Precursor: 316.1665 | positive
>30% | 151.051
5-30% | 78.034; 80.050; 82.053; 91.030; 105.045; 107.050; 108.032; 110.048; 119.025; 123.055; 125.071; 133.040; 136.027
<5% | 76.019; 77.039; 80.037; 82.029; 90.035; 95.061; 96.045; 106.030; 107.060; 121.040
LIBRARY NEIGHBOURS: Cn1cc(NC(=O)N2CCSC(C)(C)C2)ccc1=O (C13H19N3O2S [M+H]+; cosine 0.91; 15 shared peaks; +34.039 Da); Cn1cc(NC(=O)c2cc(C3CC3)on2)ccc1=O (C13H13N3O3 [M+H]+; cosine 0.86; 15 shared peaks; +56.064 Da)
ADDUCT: [M+H]+
CANDIDATE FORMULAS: C11H27Cl2N5O (-0.1 ppm), C10H21N9OS (+0.8 ppm), C8H23FN7O3P (+2.6 ppm), C17H21N3O3 (+3.0 ppm), C13H25F3NO2P (+5.5 ppm); 34 CHNOPSFCl formulas within 10 ppm
FORMULA: C17H21N3O3
FRAGMENTS: 151.051 C7H7N2O2+, 136.027 C6H4N2O2+, 108.032 C5H4N2O+
NAME: 1-(1-methyl-6-oxo-1,6-dihydropyridin-3-yl)-3-{[3-(propan-2-yloxy)phenyl]methyl}urea
SMILES: CC(C)Oc1cccc(CNC(=O)Nc2ccc(=O)n(C)c2)c1
INSTRUMENT: Bruker timsTOF Pro 2
COLLISION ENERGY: 60 eV
CCS: 183.8
